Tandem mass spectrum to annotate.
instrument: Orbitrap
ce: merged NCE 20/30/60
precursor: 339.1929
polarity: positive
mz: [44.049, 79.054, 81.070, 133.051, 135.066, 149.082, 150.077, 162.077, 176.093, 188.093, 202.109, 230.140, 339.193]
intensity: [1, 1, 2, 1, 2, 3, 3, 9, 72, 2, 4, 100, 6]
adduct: [M+H]+
neutral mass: 338.1855
precursor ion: C18H23N6O+
fragments: 230.140 C12H16N5+; 176.093 C8H10N5+; 162.077 C7H8N5+
formula: C18H22N6O
groups: aniline nitrogen; pyridine; piperidine; imidazole; pyrimidine
smiles: Cc1cccc(OCC2CCCN(c3ncnc4c3ncn4C)C2)n1
